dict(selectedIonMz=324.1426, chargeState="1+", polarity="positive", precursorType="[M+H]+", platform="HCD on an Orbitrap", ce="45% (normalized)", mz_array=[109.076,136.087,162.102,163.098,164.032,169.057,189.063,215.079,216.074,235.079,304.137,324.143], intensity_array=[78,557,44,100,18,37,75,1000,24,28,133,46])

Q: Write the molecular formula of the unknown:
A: C15H16F3N5
Q: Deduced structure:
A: Cc1cncnc1N1CCN(c2ccc(C(F)(F)F)cn2)CC1
